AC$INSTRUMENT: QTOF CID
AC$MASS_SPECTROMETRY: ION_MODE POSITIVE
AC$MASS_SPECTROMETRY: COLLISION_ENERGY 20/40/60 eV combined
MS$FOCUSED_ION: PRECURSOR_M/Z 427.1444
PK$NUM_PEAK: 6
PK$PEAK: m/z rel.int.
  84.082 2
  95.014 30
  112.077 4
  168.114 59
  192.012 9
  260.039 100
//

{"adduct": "[M+H]+", "formula": "C21H22N4O4S", "smiles": "Cc1noc(C2CCN(C(=O)c3c(NC(=O)c4ccco4)sc4c3CCC4)CC2)n1"}
